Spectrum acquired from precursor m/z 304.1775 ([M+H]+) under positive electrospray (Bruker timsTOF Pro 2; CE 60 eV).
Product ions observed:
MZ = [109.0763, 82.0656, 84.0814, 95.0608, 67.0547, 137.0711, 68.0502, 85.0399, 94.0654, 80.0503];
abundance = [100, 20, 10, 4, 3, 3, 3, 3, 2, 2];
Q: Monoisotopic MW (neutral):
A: 303.1695
Q: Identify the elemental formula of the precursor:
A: C15H22N5O2+
Q: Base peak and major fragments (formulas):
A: 109.0763 C6H9N2+; 84.0814 C5H10N+; 82.0656 C5H8N+
Q: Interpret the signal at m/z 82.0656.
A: C5H8N+
Q: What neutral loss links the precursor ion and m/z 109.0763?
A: C9H13N3O2
Q: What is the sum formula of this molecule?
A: C15H21N5O2
Q: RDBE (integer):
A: 8
Q: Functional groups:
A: amide; pyrazole
Q: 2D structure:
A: Cc1c(CC(=O)NC2CCCC2Oc2cn[nH]c2)cnn1C
